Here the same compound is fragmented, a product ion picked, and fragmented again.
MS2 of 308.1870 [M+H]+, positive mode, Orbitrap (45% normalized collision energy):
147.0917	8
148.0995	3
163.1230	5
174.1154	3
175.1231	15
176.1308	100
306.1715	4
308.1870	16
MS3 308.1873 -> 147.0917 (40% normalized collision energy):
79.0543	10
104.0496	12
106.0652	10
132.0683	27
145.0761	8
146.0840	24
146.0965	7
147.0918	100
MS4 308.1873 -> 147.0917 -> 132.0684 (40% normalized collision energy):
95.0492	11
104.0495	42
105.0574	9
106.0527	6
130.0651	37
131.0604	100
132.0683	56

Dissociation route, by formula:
C18H22N5+ -(C9H11N3)-> C9H11N2+ -(CH3)-> C8H8N2+
Q: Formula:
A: C18H21N5
Q: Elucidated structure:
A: Cc1cc(CNc2ccc(C)c(C#N)n2)cc(N2CCCC2)n1
